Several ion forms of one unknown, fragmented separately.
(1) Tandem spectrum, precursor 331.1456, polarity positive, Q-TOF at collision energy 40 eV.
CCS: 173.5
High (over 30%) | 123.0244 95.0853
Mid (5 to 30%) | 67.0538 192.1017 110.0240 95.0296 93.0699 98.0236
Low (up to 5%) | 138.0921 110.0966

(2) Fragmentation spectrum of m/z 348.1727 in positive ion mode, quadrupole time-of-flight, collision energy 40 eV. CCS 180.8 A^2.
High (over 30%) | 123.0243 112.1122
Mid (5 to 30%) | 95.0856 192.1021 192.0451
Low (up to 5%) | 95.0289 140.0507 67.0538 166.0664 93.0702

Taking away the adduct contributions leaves 347.1649 from 331.1456 as [M+H-NH3]+, 347.1654 from 348.1727 as [M+H]+.
FORMULA	C18H22FN3O3
FRAGMENTS	from the [M+H-NH3]+ precursor, 192.1017 C11H14NO2+; 123.0244 C7H4FO+; 110.0240 C5H4NO2+; 95.0853 C7H11+; 67.0538 C5H7+
SMILES	NC(=O)CC(NC(=O)c1ccccc1F)C(=O)N1CCCC2(CC2)C1
NAME	4-{5-azaspiro[2.5]octan-5-yl}-3-[(2-fluorophenyl)formamido]-4-oxobutanamide
